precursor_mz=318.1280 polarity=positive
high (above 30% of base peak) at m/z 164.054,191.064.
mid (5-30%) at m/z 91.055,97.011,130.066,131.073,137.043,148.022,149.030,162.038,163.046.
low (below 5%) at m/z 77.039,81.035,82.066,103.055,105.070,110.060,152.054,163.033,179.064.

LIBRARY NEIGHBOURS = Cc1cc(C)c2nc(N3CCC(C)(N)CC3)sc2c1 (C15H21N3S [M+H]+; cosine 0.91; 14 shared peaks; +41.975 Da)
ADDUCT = [M+H]+
FORMULA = C16H19N3O2S
FRAGMENTS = 191.064 C10H11N2S+, 164.054 C9H10NS+, 163.046 C9H9NS+, 162.038 C9H8NS+, 149.030 C8H7NS+, 148.022 C8H6NS+, 82.066 C5H8N+, 81.035 C5H5O+
SMILES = Cc1ccc2sc(N3CC4(CC(O)CNC4=O)C3)nc2c1C
INSTRUMENT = Bruker timsTOF Pro 2
COLLISION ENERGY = 60 eV
CCS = 175.3
